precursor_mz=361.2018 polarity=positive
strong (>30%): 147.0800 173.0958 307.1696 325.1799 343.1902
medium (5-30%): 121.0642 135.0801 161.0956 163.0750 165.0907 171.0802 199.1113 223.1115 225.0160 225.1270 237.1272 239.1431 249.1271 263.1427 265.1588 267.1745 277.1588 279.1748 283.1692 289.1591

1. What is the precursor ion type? [M+H]+
2. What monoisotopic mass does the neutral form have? 360.1937
3. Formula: C21H28O5
4. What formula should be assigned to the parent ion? C21H29O5+
5. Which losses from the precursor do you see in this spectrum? H2O (water) to 343.1902, H4O2 (two waters) to 325.1799
6. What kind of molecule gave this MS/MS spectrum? Hydroxysteroids
7. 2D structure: CC12C=CC(=O)C=C1CCC1C2C(O)CC2(C)C1CCC2(O)C(=O)CO
8. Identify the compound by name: prednisolone
9. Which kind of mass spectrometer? Orbitrap ID-X
10. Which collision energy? NCE 15
